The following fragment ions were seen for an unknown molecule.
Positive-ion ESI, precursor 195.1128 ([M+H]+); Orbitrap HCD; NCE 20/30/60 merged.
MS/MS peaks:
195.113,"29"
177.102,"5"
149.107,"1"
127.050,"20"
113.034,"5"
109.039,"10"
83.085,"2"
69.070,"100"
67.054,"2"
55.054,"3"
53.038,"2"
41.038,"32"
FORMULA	C10H14N2O2
SMILES	Cc1cc(C(=O)O)nn1C(C)C1CC1
